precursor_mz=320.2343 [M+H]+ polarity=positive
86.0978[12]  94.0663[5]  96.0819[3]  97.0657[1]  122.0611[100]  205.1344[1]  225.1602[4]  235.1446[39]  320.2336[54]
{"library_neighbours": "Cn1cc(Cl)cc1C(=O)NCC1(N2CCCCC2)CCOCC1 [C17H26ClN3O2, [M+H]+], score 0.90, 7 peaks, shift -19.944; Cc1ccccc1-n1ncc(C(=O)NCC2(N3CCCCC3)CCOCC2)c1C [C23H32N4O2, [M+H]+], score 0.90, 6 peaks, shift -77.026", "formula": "C18H29N3O2", "fragments": "235.1446 C13H19N2O2+, 225.1602 C12H21N2O2+, 122.0611 C7H8NO+, 94.0663 C6H8N+, 86.0978 C5H12N+", "smiles": "C1COCCC1(CNC(=O)c1ccc(C)n1C)N1CCCCC1", "instrument": "Bruker timsTOF Pro 2", "collision_energy": "stepped 20/40/60 eV", "ccs": "178.3"}
